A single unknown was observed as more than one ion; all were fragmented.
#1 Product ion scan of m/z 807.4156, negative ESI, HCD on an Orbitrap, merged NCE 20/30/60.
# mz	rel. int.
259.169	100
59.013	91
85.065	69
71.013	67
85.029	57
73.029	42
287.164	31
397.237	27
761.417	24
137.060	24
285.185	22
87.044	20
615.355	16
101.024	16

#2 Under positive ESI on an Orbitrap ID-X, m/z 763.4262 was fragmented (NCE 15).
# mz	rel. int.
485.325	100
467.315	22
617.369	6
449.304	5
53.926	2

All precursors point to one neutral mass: 762.4174 from 807.4156 as [M+HCOO]-; 762.4189 from 763.4262 as [M+H]+.
{"formula": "C41H62O13", "fragments": "from the [M+H]+ precursor, 617.369 C35H53O9+; 485.325 C30H45O5+; 467.315 C30H43O4+; 449.304 C30H41O3+", "smiles": "CC(C)C1=CC(=O)C(C)(C2C(O)CC3(C)C4CC=C5C(CCC(OC6OCC(O)C(O)C6OC6OC(C)C(O)C(O)C6O)C5(C)C)C4(C)C(=O)CC23C)O1", "name": "Picfeltarraenin IA", "reported_from": "Picria felterrae"}
